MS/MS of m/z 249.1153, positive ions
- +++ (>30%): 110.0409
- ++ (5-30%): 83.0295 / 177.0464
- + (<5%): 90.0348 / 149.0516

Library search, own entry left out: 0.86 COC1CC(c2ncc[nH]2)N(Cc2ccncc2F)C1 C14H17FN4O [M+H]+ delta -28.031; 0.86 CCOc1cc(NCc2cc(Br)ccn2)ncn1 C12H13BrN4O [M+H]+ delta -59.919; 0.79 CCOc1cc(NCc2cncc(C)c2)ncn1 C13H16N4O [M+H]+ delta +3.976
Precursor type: [M+H]+
Give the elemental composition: C12H13FN4O
Can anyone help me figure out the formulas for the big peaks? 110.0409 C6H5FN+
Proposed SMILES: CCOc1cc(NCc2ncccc2F)ncn1
MS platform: Bruker timsTOF Pro 2
Energy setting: 40 eV
Collision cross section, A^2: 154.5
